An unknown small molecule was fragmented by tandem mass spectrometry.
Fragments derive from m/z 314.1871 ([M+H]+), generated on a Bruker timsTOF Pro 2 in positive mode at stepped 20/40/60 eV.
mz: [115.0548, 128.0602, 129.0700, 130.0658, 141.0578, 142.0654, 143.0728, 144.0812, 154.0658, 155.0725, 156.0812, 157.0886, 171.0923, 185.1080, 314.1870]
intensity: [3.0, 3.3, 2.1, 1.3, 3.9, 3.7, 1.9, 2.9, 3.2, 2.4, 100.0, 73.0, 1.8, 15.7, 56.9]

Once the [M+H]+ adduct is accounted for, M = 314.1871 - 1.0073 = 313.1798 Da.
Entry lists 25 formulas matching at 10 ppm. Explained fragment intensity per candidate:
C9H25FN7O2P +2.2 ppm, 61%
C18H23N3O2 +2.5 ppm, 97%
C8H21F2N9O2 +3.8 ppm, 59%
C11H20FN9O +7.5 ppm, 48%
Note: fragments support C18H23N3O2 best. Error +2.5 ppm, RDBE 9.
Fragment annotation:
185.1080 C12H13N2+, loss of C6H11NO2
157.0886 C11H11N+, loss of C7H13N2O2
156.0812 C11H10N+, loss of C7H14N2O2
154.0658 C11H8N+, loss of C7H16N2O2
142.0654 C10H8N+, loss of C8H16N2O2
141.0578 C10H7N+, loss of C8H17N2O2
Here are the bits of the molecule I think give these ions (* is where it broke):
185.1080 *CNCc1ccc2nc(C)ccc2c1
157.0886 *Cc1ccc2nc(C)ccc2c1
156.0812 *Cc1ccc2nc(C)ccc2c1
154.0658 *Cc1ccc2nc(C)ccc2c1
It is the C18H23N3O2 compound drawn as Cc1ccc2cc(CNCC3(C(N)=O)CCOCC3)ccc2n1.
